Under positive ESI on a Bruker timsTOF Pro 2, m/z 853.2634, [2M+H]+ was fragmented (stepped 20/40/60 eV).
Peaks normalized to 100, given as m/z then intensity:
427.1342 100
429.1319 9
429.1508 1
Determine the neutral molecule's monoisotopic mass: 426.1274
Best-fit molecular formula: C20H19FN6O2S
Determine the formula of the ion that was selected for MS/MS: C40H39F2N12O4S2+
